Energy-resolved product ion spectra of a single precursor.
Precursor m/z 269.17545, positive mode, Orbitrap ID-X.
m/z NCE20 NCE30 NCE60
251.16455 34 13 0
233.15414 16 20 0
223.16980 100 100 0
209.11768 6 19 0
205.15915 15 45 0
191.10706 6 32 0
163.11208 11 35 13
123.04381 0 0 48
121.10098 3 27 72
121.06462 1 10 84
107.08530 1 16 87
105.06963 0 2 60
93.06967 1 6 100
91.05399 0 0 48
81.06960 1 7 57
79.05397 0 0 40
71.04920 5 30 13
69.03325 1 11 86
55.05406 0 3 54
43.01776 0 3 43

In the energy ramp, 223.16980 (C14H23O2+) starts as the base peak and 93.06967 (C7H9+) ends as it.
ADDUCT	[M+H]+
FRAGMENTS	251.16455 C15H23O3+; 233.15414 C15H21O2+; 223.16980 C14H23O2+; 209.11768 C12H17O3+; 205.15915 C14H21O+; 191.10706 C12H15O2+; 163.11208 C11H15O+; 123.04381 C7H7O2+
FORMULA	C15H24O4
CLASS	Prenol lipids / Monoterpenoids
SMILES	CC(C)C(=O)C1(C(C)CC(=O)O)CCC(C)C(=O)C1
NAME	Acoric acid
